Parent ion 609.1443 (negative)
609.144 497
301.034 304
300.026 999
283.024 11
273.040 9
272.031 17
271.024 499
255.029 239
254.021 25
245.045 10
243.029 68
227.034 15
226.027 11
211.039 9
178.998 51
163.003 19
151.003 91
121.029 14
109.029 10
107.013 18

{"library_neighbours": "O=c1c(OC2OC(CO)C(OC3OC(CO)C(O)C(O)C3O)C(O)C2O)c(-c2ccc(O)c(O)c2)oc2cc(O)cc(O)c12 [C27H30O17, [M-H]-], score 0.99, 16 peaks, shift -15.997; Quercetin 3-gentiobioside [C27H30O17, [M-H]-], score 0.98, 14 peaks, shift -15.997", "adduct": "[M-H]-", "formula": "C27H30O16", "rdbe": "13", "class": "Flavonoids / Flavonoid glycosides", "np_class": "Shikimates and Phenylpropanoids; Flavonoids; Flavonols", "groups": "phenol; alcohol; glycoside; benzene ring", "smiles": "CC1OC(OCC2OC(Oc3c(-c4ccc(O)c(O)c4)oc4cc(O)cc(O)c4c3=O)C(O)C(O)C2O)C(O)C(O)C1O", "name": "RUTIN", "reported_from": "Hypericum perforatum, Styphnolobium japonicum, among others", "instrument": "Orbitrap ID-X", "collision_energy": "merged NCE 20/45/60"}
